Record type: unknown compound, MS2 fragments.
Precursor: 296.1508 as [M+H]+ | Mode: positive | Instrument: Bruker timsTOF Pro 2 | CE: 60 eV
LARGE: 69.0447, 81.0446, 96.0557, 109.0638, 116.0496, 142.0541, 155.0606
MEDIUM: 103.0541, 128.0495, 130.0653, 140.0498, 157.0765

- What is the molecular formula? C16H17N5O
- Structural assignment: N#Cc1cccc(C2CN(Cc3nccc(N)n3)CCO2)c1
- What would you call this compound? 3-{4-[(4-aminopyrimidin-2-yl)methyl]morpholin-2-yl}benzonitrile
